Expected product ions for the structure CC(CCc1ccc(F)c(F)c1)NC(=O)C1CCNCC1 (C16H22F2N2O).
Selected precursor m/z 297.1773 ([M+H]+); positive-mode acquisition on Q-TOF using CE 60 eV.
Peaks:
masses = { 127.036,84.081,94.066,77.039,112.076,93.058,107.030,82.066,101.021,67.055,68.050,84.045,78.034,80.050,92.050,69.034 };
heights = { 100,61,61,24,18,18,8,7,7,6,6,5,4,4,3,2 };
label = ["C7H5F2+","C5H10N+","C6H8N+","","C6H10NO+","","","C5H8N+","","C5H7+","C4H6N+","C4H6NO+","C5H4N+","C5H6N+","","C4H5O+"]
